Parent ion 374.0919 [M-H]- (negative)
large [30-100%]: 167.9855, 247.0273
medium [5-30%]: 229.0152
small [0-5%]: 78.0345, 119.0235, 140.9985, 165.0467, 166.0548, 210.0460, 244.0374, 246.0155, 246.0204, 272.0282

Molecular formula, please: C18H18ClN3O4. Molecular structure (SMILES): O=C(Nc1cc(Cl)ccc1OCC1CCCO1)c1cccc(C(N)=O)n1. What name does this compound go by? N2-{5-chloro-2-[(oxolan-2-yl)methoxy]phenyl}pyridine-2,6-dicarboxamide. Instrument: Bruker timsTOF Pro 2. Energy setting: 40 eV. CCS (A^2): 206.9.
